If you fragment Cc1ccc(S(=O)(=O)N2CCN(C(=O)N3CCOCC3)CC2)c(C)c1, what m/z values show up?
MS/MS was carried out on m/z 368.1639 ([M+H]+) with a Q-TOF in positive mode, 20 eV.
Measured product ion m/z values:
281.096/1000 C13H17N2O3S+,368.164/955 C17H26N3O4S+,114.055/705 C5H8NO2+,283.095/77,169.033/56 C8H9O2S+,70.028/32 C3H4NO+,
253.101/22 C12H17N2O2S+
CCS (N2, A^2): 183.5
